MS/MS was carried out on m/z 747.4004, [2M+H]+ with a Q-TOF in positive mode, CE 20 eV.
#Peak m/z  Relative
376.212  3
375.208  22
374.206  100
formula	C18H26F3N3O2
rdbe	6
